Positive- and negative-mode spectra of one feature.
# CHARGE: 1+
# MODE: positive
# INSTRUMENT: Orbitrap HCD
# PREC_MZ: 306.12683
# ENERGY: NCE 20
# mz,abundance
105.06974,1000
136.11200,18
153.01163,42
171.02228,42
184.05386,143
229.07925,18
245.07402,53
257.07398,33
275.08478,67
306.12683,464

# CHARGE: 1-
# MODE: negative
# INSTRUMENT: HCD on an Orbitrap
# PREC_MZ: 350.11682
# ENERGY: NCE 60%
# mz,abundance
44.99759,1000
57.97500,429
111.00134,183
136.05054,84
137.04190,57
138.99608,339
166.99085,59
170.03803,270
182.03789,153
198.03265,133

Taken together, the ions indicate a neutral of 305.1196 from 306.12683 as [M+H]+, 305.1186 from 350.11682 as [M+HCOO]-.
- Elemental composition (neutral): C15H19N3O2S
- Identify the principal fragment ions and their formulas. from the [M+HCOO]- precursor, 182.03789 C7H8N3OS-; 170.03803 C6H8N3OS-; 138.99608 C5H3N2OS-; 136.05054 C6H6N3O-; 111.00134 C4H3N2S-
- Structural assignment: CNC(=O)Cn1c(CO)cnc1SCc1ccccc1C
